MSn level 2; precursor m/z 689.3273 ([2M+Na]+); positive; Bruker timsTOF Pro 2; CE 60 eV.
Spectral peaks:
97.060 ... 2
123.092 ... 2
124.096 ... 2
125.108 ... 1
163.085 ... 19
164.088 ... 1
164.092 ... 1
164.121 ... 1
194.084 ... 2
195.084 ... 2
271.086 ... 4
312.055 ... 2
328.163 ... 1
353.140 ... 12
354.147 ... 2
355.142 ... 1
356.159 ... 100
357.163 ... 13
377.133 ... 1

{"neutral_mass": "333.1689", "precursor_ion": "C34H46N6NaO8+", "fragments": "356.159 C17H23N3NaO4+; 163.085 C7H12N2NaO+", "formula": "C17H23N3O4", "rdbe": "8", "groups": "ester, amide, lactam, methoxy, pyrrolidine", "smiles": "CCc1[nH]c(C(=O)N2C3CCC2CC(=O)NC3)c(C)c1C(=O)OC"}
